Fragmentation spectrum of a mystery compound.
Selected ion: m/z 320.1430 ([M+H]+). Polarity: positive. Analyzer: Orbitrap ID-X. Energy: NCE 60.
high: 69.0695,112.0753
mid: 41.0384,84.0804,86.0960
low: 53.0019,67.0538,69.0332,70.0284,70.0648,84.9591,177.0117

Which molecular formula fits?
C16H21N3O2S
Proposed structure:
CC1(C)Cc2c(sc(NC(=O)N3CCCCC3)c2C#N)CO1
